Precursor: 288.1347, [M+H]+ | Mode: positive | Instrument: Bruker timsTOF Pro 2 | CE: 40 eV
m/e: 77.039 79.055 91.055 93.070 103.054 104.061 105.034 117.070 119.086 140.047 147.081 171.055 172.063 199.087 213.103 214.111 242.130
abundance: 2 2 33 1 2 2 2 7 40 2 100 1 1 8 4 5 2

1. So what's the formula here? C15H17N3O3
2. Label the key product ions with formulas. 147.081 C10H11O+; 119.086 C9H11+; 91.055 C7H7+
3. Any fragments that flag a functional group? 105.034 = benzoyl, 91.055 = benzyl/tropylium
4. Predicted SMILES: CC(C)c1cccc(C(=O)Nc2cnn(CC(=O)O)c2)c1
